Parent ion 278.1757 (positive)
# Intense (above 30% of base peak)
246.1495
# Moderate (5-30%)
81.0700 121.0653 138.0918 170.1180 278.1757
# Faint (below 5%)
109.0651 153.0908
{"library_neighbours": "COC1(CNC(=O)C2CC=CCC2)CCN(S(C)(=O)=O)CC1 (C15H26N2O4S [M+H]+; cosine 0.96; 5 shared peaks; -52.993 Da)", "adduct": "[M+H]+", "formula": "C16H23NO3", "fragments": "246.1495 C15H20NO2+, 170.1180 C9H16NO2+, 138.0918 C8H12NO+, 121.0653 C8H9O+, 81.0700 C6H9+", "smiles": "COC(=O)C1C2CCC(C2)C1NC(=O)C1CC=CCC1", "instrument": "Bruker timsTOF Pro 2", "collision_energy": "20 eV", "ccs": "166.8"}
